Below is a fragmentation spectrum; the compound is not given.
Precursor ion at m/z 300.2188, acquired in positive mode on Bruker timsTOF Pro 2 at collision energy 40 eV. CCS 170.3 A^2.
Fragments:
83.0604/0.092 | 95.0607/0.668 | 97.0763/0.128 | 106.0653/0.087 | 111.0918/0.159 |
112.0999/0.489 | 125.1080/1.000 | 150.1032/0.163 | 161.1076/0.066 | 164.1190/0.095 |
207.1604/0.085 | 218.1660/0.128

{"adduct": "[M+H]+", "neutral_mass": "299.2110", "fragments": "218.1660 C13H20N3+; 164.1190 C9H14N3+; 150.1032 C8H12N3+; 125.1080 C7H13N2+; 112.0999 C6H12N2+; 111.0918 C6H11N2+; 97.0763 C5H9N2+; 95.0607 C5H7N2+", "formula": "C17H25N5", "smiles": "CC1CN(CCc2ccccn2)CCN1Cc1nccn1C"}
